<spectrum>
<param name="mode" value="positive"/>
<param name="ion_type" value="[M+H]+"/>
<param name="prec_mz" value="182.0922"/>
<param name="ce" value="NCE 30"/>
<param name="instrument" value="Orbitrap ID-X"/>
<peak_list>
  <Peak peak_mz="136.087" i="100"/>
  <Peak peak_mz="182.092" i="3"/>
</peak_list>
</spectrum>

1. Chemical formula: C8H11N3O2
2. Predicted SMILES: Cc1cc(C)nc(NCC(=O)O)n1
